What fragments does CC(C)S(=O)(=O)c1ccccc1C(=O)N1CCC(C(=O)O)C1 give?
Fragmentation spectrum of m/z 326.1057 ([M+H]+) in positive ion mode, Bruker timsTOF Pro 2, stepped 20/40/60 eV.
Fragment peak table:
97.011 (30), 104.026 (85), 113.006 (21), 168.997 (999), 211.043 (156), 326.107 (49)
